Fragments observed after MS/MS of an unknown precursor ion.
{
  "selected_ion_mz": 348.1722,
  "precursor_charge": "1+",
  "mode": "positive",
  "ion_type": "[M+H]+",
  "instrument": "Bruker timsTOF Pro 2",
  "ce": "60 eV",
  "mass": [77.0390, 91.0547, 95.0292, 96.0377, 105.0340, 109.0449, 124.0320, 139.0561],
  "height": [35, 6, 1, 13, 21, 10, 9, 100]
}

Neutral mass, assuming [M+H]+: 348.1722 - 1.0073 = 347.1649 Da.
Formula: C18H22FN3O3, +1.2 ppm, RDBE 9 (one of 50 candidates at 10 ppm).
So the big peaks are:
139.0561 C8H8FO+, loss of C10H15N3O2
109.0449 C7H6F+, loss of C11H17N3O3; fluorobenzyl
105.0340 C7H5O+, loss of C11H18FN3O2
96.0377 C6H5F+, loss of C12H18N3O3
77.0390 C6H5+, loss of C12H18FN3O3; phenyl
The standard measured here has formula C18H22FN3O3 and structure O(C)c1ccc(CN2CCN(C(=O)c3c(C)noc3C)CC2)cc1F.
